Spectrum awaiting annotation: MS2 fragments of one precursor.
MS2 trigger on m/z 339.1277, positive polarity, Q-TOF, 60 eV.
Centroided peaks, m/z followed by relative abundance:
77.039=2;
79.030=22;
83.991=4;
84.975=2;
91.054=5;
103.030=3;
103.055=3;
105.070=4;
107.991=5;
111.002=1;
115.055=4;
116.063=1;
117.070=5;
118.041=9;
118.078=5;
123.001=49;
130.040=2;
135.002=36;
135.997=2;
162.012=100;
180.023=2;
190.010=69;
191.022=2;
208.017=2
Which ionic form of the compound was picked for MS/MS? [M+H]+
Write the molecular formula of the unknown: C18H18N4OS
Best-matching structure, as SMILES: c1(-c2nc(C(=O)Nc3ccc(C(C)(C)C)cc3)cs2)cnccn1
